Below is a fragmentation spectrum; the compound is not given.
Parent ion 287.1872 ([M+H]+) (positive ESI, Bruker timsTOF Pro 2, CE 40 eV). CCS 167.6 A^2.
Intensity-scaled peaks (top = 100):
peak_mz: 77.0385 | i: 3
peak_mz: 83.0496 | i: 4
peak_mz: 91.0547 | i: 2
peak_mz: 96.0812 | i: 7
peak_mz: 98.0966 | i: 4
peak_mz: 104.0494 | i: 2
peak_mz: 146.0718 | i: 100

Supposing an [M+H]+ ion, M works out to 287.1872 - 1.0073 = 286.1799 Da.
11 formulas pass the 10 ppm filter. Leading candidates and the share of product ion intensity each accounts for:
C16H22N4O +2.0 ppm, 100%
C13H23FN4O2 -2.0 ppm, 16%
C14H27N2O2P -3.8 ppm, 98%
C15H27ClN2O -4.4 ppm, 94%
C9H19FN10 +7.4 ppm, 18%
Preferred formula C16H22N4O -- +2.0 ppm, RDBE 8, strongest fragment support.
Fragment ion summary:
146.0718 C8H8N3+, loss of C8H15NO
98.0966 C6H12N+, loss of C10H11N3O
96.0812 C6H10N+, loss of C10H13N3O
83.0496 C5H7O+, loss of C11H16N4
Candidate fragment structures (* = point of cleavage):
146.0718 *c1nncn1-c1ccccc1
98.0966 *CNCC1CC(*)C1
96.0812 *CNCC1CC(*)C1
In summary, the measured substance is CCOC1CC(CNCc2nncn2-c2ccccc2)C1, of composition C16H22N4O.
